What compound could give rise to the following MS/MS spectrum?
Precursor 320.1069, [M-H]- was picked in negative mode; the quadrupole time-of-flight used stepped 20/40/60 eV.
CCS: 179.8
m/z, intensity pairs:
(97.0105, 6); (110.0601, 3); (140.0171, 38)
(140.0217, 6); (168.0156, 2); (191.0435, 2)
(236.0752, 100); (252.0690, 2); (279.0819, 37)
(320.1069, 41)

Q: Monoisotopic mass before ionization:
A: 321.1147
Q: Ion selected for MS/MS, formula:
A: C15H18N3O3S-
Q: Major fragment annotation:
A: 279.0819 C13H15N2O3S-; 236.0752 C12H14NO2S-; 140.0171 C6H6NOS-; 110.0601 C6H8NO-; 97.0105 C5H5S-
Q: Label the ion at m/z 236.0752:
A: C12H14NO2S-
Q: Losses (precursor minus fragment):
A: C2H3N (acetonitrile) to 279.0819
Q: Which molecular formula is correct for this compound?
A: C15H19N3O3S
Q: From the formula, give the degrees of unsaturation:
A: 8
Q: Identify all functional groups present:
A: amide, thiophene
Q: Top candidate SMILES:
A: C1COCCC1C(NC(=O)c1cscc1C)c1nc(C)no1
Q: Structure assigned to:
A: 4-methyl-N-[(3-methyl-1,2,4-oxadiazol-5-yl)(oxan-4-yl)methyl]thiophene-3-carboxamide
